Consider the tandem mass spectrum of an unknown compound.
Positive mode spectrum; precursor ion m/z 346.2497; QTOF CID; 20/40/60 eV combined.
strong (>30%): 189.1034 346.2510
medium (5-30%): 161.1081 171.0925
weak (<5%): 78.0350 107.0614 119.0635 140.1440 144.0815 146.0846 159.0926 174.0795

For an [M+H]+ ion, the uncharged species has mass 346.2497 - 1.0073 = 345.2424 Da.
At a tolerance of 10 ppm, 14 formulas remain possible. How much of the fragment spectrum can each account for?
C20H31N3O2 +2.3 ppm, 93%
C10H29F2N9O2 +3.5 ppm, 15%
C15H32ClN7 +4.8 ppm, 61%
C13H28FN9O +6.8 ppm, 9%
Consensus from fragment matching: C20H31N3O2 (+2.3 ppm error, RDBE 7).
Peak-by-peak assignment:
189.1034 C11H13N2O+, loss of C9H19NO
171.0925 C11H11N2+, loss of C9H21NO2
161.1081 C10H13N2+, loss of C10H19NO2
107.0614 C6H7N2+, loss of C14H25NO2
Verdict: CC1CN(c2ccccn2)CC1C(=O)N1CCC(C(C)(C)C)C(O)C1 (formula C20H31N3O2).
